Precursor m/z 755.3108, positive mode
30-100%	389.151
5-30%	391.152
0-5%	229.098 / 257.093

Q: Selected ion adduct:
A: [2M+Na]+
Q: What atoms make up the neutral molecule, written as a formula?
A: C18H26N2O4S
Q: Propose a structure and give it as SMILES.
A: CCN(C1CCN(C(=O)C2(O)Cc3ccccc3C2)CC1)S(C)(=O)=O
Q: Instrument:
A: Bruker timsTOF Pro 2
Q: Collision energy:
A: stepped 20/40/60 eV
Q: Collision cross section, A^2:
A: 264.1
